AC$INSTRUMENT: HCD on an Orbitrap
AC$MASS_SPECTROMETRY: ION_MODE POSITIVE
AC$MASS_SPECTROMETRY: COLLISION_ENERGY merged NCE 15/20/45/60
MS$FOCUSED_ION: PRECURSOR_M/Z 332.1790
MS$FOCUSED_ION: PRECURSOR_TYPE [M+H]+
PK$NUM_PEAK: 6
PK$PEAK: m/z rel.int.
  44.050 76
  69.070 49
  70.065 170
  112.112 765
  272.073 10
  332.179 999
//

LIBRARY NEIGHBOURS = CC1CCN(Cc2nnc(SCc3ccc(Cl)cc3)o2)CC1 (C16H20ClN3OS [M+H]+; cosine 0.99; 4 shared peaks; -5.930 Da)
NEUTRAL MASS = 331.1718
CANDIDATE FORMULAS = C18H25N3OS (-0.3 ppm), C13H25F4N3S (+3.6 ppm), C15H26FN3O2S (-3.8 ppm); 17 CHNOPSFCl formulas within 5 ppm
FORMULA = C18H25N3OS
FRAGMENTS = 112.112 C7H14N+, 70.065 C4H8N+, 44.050 C2H6N+
RDBE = 8
SMILES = CC1CCN(CC(=O)Nc2sc3c(c2C#N)C(C)CCC3)CC1
